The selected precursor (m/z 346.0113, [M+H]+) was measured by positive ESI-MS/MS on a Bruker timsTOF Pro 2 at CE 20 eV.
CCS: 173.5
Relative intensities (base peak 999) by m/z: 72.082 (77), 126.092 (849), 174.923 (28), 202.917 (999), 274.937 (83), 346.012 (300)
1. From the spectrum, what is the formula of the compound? C13H16BrNO3S
2. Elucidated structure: C=C(C)CNC(=O)CCS(=O)(=O)c1cccc(Br)c1
